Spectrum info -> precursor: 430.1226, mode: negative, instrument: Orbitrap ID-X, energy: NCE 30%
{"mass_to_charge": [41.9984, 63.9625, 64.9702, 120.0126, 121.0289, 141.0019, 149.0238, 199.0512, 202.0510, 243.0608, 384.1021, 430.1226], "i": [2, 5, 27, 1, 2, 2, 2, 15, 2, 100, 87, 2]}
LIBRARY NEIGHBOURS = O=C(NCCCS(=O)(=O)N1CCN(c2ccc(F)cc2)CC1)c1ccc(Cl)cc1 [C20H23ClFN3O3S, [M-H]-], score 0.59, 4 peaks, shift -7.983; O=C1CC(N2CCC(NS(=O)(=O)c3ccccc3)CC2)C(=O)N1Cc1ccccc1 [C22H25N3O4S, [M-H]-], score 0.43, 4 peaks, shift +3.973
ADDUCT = [M-H]-
FORMULA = C21H22FN3O4S
FRAGMENTS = 384.1021 C19H18N3O4S-, 243.0608 C10H12FN2O2S-, 64.9702 HO2S-
DIAGNOSTIC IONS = 41.9984 = cyanate
SMILES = O=C(NCCS(=O)(=O)N1CCN(c2ccccc2F)CC1)c1cc2ccccc2o1
